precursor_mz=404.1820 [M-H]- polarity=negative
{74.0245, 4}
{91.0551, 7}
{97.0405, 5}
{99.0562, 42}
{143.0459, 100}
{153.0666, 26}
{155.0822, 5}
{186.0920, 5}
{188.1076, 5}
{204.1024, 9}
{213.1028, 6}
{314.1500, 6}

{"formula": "C20H27N3O6", "precursor_ion": "C20H26N3O6-", "class": "Amino acids, peptides, and analogues", "smiles": "CCOC(=O)C(CCc1ccccc1)NC(C)C(=O)N1C(=O)N(C)CC1C(=O)O", "name": "imidapril", "instrument": "Orbitrap ID-X", "collision_energy": "NCE 30"}
